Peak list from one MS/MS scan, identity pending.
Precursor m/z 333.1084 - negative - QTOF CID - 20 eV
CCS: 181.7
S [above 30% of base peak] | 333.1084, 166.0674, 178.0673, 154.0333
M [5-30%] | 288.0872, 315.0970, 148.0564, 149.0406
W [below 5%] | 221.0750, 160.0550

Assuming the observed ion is [M-H]-, M is 333.1084 + 1.0073 = 334.1157 Da.
Searched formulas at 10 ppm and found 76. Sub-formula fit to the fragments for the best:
C8H21F2N6O2PS +1.3 ppm, 100%
C17H19FN2O2S +1.6 ppm, 100%
C14H20F2N2O3S -1.8 ppm, 100%
C12H14F4N6O -2.5 ppm, 100%
C14H17F3N2O4 +4.9 ppm, 100%
Both C17H19FN2O2S and C12H14F4N6O annotate the same product ions, yet the formula is C17H19FN2O2S (+1.6 ppm, RDBE 9).
So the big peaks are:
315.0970 C17H16FN2OS-, loss of water (H2O)
288.0872 C16H15FNOS-, loss of formamide (or NH3 + CO) (CH3NO)
178.0673 C10H9FNO-, loss of C7H9NOS
166.0674 C9H9FNO-, loss of C8H9NOS
154.0333 C7H8NOS-, loss of C10H10FNO
149.0406 C9H6FO-, loss of C8H12N2OS
148.0564 C9H7FN-, loss of C8H11NO2S
Thus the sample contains 3-[(2,5-dimethylthiophen-3-yl)formamido]-2-[(4-fluorophenyl)methyl]propanamide (C17H19FN2O2S), drawn as Cc1cc(C(=O)NCC(Cc2ccc(F)cc2)C(N)=O)c(C)s1.
